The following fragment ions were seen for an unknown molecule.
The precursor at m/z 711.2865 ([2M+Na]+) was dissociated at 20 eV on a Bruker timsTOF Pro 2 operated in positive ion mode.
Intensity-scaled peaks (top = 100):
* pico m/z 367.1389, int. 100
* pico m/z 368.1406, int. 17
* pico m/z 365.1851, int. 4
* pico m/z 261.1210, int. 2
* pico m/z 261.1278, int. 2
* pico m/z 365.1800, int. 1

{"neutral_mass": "344.1485", "precursor_ion": "C34H40N8NaO8+", "formula": "C17H20N4O4", "rdbe": "10", "groups": "amide, tertiary amine, benzene ring, piperazine", "smiles": "C1CN(Cc2noc(C)n2)CCN1C(=O)c1ccc2c(c1)OCCO2"}
